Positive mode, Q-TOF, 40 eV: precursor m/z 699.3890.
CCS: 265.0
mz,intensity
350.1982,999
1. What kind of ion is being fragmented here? [2M+H]+
2. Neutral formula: C20H23N5O
